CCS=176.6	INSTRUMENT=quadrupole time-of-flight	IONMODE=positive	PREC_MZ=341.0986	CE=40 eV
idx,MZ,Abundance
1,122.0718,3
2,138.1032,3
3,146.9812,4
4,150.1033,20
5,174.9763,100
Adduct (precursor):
[M+H]+
What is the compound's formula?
C15H15ClF2N4O
Fragment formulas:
174.9763 C7H2ClF2O+; 146.9812 C6H2ClF2+; 122.0718 C6H8N3+
Output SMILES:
Cc1nc(C2CCCCN2C(=O)c2ccc(F)c(Cl)c2F)n[nH]1
Identity:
1-(3-chloro-2,4-difluorobenzoyl)-2-(5-methyl-1H-1,2,4-triazol-3-yl)piperidine
